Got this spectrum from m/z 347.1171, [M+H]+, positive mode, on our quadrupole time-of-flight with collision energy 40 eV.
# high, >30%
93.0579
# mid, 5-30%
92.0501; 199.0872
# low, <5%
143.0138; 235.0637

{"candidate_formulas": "C10H21Cl2FN6O2 (+3.2 ppm), C18H19ClN2O3 (+4.1 ppm), C15H23ClN2O3S (-5.7 ppm), C12H17F2N6O2P (-5.9 ppm); 89 CHNOPSFCl formulas within 10 ppm", "formula": "C18H19ClN2O3", "fragments": "199.0872 C12H11N2O+, 93.0579 C6H7N+, 92.0501 C6H6N+", "smiles": "O=C(Nc1ccc(OCc2cccnc2)c(Cl)c1)C1CCCOC1"}
